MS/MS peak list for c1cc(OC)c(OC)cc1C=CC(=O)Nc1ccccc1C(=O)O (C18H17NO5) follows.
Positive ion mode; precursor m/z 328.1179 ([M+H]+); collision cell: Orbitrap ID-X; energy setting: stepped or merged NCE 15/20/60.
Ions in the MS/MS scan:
79.0542  2%
91.0542  4%
103.0542  4%
105.0335  2%
105.0699  3%
119.0492  5%
120.0570  3%
132.0570  7%
133.0285  4%
133.0649  2%
147.0442  2%
148.0520  14%
160.0521  3%
163.0755  26%
191.0703  100%
